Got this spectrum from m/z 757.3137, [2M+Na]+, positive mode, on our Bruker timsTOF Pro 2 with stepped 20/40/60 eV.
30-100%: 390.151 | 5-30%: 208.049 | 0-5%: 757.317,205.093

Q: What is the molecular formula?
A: C17H20F3N5O
Q: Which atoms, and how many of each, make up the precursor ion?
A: C34H40F6N10NaO2+
Q: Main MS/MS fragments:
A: 390.151 C17H20F3N5NaO+, 205.093 C7H13F3N2Na+
Q: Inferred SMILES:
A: CC(N1CCN(C(=O)Nc2ccn(-c3ccccc3)n2)CC1)C(F)(F)F
